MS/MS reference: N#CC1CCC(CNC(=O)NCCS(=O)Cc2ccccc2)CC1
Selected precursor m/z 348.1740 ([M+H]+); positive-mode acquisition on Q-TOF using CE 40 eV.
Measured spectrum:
strong (>30%): 91.055 [C7H7+] 208.145 [C11H18N3O+]
medium (5-30%): 87.056 [C3H7N2O+]
weak (<5%): 184.080 [C9H14NOS+] 95.086 [C7H11+] 139.123 [C8H15N2+]
CCS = 180.2
